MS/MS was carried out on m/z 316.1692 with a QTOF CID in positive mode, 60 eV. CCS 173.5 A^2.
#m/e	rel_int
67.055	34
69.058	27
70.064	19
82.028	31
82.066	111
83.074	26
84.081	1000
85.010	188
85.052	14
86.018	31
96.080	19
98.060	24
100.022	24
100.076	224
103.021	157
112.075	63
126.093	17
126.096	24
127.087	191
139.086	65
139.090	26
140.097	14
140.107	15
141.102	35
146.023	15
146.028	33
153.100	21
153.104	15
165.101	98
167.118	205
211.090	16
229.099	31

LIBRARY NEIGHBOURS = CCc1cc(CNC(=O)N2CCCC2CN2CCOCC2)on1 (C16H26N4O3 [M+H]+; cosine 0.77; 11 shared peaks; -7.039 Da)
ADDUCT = [M+H]+
NEUTRAL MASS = 315.1617
FORMULA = C14H25N3O3S
RDBE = 4
SMILES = C1CC(NC(=O)N2CCCC2CN2CCOCC2)CS1=O
